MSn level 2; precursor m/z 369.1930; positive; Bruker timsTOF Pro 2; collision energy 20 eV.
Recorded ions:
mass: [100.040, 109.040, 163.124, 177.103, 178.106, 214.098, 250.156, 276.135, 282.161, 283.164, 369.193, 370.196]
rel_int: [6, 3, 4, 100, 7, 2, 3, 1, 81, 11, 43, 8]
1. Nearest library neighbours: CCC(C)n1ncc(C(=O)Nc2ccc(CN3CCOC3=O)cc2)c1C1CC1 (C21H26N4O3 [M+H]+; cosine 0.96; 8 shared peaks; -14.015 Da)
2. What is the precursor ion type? [M+H]+
3. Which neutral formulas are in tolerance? C17H31ClF2N2S (-2.0 ppm), C20H24N4O3 (+2.4 ppm), C17H34ClO4P (-7.1 ppm), C18H23F3N4O (+9.0 ppm); 58 CHNOPSFCl formulas within 10 ppm
4. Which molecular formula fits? C20H24N4O3
5. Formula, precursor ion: C20H25N4O3+
6. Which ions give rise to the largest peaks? 282.161 C17H20N3O+, 177.103 C10H13N2O+, 100.040 C4H6NO2+
7. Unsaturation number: 11
8. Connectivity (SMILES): Cc1c(C(=O)Nc2ccc(CN3CCOC3=O)cc2)cnn1C1CCCC1
9. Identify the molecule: 1-cyclopentyl-5-methyl-N-{4-[(2-oxo-1,3-oxazolidin-3-yl)methyl]phenyl}-1H-pyrazole-4-carboxamide
